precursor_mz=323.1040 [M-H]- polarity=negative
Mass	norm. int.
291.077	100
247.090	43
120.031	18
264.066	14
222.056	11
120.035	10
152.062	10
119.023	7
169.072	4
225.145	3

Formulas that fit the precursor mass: C18H16N2O4 (+0.8 ppm), C19H12N6 (-3.3 ppm), C11H18F6N2S (+5.5 ppm); 63 CHNOPSFCl formulas within 10 ppm
Which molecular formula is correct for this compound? C18H16N2O4
Label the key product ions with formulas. 291.077 C17H11N2O3-; 264.066 C16H10NO3-; 247.090 C16H11N2O-; 222.056 C14H8NO2-; 152.062 C12H8-
Structure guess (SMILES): COC(=O)C(NC(=O)c1cc(C)no1)c1ccc2ccccc2c1
Compound: methyl 2-[(3-methyl-1,2-oxazol-5-yl)formamido]-2-(naphthalen-2-yl)acetate
Instrument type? Bruker timsTOF Pro 2
Collision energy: 20/40/60 eV combined
Collision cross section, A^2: 184.4
